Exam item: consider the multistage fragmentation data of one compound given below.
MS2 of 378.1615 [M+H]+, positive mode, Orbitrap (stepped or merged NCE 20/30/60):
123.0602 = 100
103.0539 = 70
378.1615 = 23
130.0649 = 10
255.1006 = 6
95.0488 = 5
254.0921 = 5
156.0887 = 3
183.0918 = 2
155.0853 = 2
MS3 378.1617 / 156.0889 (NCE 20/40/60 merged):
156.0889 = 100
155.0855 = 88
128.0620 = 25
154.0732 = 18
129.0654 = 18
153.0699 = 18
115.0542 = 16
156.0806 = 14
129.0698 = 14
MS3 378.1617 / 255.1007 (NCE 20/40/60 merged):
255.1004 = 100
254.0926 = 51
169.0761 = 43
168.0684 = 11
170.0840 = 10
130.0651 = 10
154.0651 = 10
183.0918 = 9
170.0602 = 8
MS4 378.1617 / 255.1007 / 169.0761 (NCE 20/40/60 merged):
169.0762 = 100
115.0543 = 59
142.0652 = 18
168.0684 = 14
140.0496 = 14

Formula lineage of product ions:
C22H21FN3O2+, minus C8H8F gives C14H13N3O2+, minus C3H4NO2 gives C11H9N2+
What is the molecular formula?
C22H20FN3O2
Is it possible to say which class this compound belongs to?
Amino acids, peptides, and analogues
Can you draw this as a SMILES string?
O=C1C(NCCc2ccc(F)cc2)=C(c2c(C)[nH]c3ccccc23)C(=O)N1C
Which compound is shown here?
IM-12
